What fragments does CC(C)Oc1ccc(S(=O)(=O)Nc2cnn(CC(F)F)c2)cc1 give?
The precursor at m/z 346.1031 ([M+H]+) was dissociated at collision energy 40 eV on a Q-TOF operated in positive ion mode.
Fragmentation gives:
92.031 100
146.053 75 C5H6F2N3+
156.996 60 C6H5O3S+
120.050 54
93.034 51 C6H5O+
96.056 38 C4H6N3+
147.060 24
109.029 23
148.068 12 C5H8F2N3+
304.058 12 C11H12F2N3O3S+
121.040 7
65.020 5 C2H3F2+
69.045 5 C3H5N2+
141.002 4
65.039 4 C5H5+
119.042 3
346.103 3 C14H18F2N3O3S+
